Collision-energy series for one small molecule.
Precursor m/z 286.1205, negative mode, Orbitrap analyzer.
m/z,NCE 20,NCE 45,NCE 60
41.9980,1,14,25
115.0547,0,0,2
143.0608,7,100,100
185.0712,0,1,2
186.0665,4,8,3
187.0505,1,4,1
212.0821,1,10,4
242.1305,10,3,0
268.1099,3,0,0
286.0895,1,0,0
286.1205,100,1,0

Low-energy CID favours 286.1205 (C15H16N3O3-), whereas high-energy CID favours 143.0608 (C9H7N2-).
1. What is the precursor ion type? [M-H]-
2. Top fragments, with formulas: 242.1305 C14H16N3O-, 143.0608 C9H7N2-, 41.9980 CNO-
3. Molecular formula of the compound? C15H17N3O3
4. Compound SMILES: C(CCCNC(=O)c1ccc(-c2ccn[nH]2)cc1)C(=O)O
5. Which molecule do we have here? 5-(4-(1h-pyrazol-5-yl)benzamido)pentanoic acid
